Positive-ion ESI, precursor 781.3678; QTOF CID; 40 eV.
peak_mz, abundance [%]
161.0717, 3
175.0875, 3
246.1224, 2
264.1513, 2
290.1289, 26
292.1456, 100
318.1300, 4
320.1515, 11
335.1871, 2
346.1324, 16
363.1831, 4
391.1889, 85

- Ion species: [2M+H]+
- Chemical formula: C21H22N6O2
- Any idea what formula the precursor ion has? C42H45N12O4+
- Assigned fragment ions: 391.1889 C21H23N6O2+; 320.1515 C18H18N5O+; 290.1289 C18H16N3O+; 175.0875 C10H11N2O+
- Can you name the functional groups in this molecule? amide; urea; benzene ring
- Structure, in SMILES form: CCNC(=O)N1CCc2ccc(NC(=O)c3cn(-c4cccc(C)c4)nn3)cc21
- Identity: N-ethyl-6-[1-(3-methylphenyl)-1H-1,2,3-triazole-4-amido]-2,3-dihydro-1H-indole-1-carboxamide
